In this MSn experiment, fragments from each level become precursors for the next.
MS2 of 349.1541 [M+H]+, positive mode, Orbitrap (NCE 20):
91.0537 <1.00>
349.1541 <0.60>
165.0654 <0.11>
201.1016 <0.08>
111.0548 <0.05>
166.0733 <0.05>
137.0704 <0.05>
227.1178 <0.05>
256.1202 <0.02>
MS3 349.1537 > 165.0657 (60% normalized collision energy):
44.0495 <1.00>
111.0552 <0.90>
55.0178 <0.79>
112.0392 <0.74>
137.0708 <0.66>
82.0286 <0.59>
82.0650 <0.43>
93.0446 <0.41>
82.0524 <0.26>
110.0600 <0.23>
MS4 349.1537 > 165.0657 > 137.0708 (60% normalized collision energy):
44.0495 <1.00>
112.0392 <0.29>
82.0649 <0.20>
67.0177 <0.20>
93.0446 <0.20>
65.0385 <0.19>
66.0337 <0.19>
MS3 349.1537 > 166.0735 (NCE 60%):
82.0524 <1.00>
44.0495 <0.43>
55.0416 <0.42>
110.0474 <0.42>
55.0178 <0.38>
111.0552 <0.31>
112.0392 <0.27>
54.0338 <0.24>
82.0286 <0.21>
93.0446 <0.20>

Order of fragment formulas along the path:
C21H21N2O3+ -(C13H12O)-> C8H9N2O2+ -(CO)-> C7H9N2O+
C21H21N2O3+ -(C13H11O)-> C8H10N2O2+
1. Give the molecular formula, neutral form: C21H20N2O3
2. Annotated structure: CC(Oc1ccccc1)C(=O)Nc1ncccc1OCc1ccccc1
3. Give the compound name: N-[3-(benzyloxy)-2-pyridinyl]-2-phenoxypropanamide
